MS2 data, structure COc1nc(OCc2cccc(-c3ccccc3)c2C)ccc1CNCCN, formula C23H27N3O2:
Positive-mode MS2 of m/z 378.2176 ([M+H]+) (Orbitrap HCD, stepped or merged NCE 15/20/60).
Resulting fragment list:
strong (>30%): 181.101 [C14H13+] 166.078 [C13H10+]
medium (5-30%): 318.149 [C21H20NO2+] 165.070 [C13H9+]
weak (<5%): 179.086 [C14H11+] 153.070 [C12H9+]
